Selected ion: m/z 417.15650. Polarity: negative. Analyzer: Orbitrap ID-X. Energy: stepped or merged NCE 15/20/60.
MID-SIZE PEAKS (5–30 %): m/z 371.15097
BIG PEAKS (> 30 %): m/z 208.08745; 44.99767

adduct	[M+HCOO]-
candidate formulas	C12H18F2N10O2 (+0.2 ppm), C22H20N4O2 (-0.9 ppm), C11H22F2N6O6 (+3.8 ppm), C11H23ClF2N8O2 (-4.7 ppm); 42 CHNOPSFCl formulas within 5 ppm
formula	C22H20N4O2
precursor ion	C23H21N4O4-
fragments	371.15097 C22H19N4O2-; 208.08745 C13H10N3-
groups	methoxy, urea, benzene ring, pyridine, imidazole
smiles	COc1ccc(CNC(=O)Nc2ccccc2-c2cn3ccccc3n2)cc1
